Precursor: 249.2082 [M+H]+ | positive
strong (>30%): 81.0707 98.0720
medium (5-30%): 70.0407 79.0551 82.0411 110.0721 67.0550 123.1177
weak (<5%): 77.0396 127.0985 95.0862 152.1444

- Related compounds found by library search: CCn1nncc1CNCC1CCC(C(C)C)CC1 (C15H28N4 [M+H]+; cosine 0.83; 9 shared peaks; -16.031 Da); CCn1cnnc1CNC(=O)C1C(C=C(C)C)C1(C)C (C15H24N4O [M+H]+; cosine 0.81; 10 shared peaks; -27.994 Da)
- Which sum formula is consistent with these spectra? C14H24N4
- Connectivity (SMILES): CCn1nncc1CNC1CC2(CCCCC2)C1
- Instrument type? Bruker timsTOF Pro 2
- CE: 40 eV
- Collision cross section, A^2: 170.0
